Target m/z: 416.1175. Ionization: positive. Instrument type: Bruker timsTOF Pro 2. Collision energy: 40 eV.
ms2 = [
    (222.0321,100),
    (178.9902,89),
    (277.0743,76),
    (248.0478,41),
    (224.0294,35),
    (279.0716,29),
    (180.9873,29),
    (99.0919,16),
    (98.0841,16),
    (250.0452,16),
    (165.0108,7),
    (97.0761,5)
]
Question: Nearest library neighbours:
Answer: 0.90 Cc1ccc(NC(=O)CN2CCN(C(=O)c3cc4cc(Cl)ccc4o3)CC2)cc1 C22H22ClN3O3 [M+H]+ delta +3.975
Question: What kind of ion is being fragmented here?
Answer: [M+H]+
Question: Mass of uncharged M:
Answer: 415.1099
Question: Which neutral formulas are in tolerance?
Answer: C21H19ClFN3O3 (+0.8 ppm), C27H14FN3O (-4.5 ppm), C13H25N3O8S2 (+4.6 ppm), C20H16F3N5S (+5.7 ppm), C12H22ClF4N3O6 (-7.5 ppm); 202 CHNOPSFCl formulas within 10 ppm
Question: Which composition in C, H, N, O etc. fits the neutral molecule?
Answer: C21H19ClFN3O3
Question: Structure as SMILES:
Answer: c1(F)cccc(NC(=O)CN2CCN(C(=O)c3cc4cc(Cl)ccc4o3)CC2)c1
Question: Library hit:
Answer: 2-[4-(5-chloro-1-benzofuran-2-carbonyl)piperazin-1-yl]-N-(3-fluorophenyl)acetamide
